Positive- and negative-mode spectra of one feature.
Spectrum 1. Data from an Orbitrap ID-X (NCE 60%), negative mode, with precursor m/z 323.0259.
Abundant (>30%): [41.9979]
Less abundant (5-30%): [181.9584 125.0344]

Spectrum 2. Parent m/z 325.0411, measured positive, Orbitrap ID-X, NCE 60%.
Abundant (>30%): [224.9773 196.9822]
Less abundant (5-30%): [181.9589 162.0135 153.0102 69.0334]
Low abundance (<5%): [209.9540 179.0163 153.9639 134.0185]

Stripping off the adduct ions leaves 324.0332 from 323.0259 as [M-H]-; 324.0338 from 325.0411 as [M+H]+.
1. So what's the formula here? C14H13ClN2O3S
2. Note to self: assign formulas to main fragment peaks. from the [M+H]+ precursor, 224.9773 C10H6ClO2S+; 196.9822 C9H6ClOS+; 181.9589 C8H3ClOS+; 134.0185 C8H6S+; 69.0334 C4H5O+
3. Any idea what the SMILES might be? COc1ccc2c(Cl)c(C(=O)NNC(=O)C3CC3)sc2c1
4. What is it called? 3-chloro-N'-(cyclopropylcarbonyl)-6-methoxy-1-benzothiophene-2-carbohydrazide
